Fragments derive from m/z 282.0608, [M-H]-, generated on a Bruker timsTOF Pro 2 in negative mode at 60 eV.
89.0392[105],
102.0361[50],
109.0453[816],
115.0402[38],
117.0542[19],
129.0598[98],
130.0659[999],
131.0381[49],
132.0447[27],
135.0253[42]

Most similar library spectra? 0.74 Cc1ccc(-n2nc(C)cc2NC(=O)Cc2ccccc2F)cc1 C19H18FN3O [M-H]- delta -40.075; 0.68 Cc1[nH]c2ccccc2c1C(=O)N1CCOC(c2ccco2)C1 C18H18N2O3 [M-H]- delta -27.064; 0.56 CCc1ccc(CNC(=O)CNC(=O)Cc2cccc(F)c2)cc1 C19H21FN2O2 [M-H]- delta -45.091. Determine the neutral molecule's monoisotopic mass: 283.0678. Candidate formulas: C7H13F4NO6 (+0.6 ppm), C13H14FNO3S (+0.8 ppm), C8H9F4N5O2 (-4.1 ppm), C10H13ClF3N3O (-6.5 ppm), C11H13F4NOS (+9.5 ppm); 34 CHNOPSFCl formulas within 10 ppm. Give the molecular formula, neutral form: C13H14FNO3S. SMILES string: O=C(Cc1ccccc1F)NC1(C(=O)O)CCSC1.
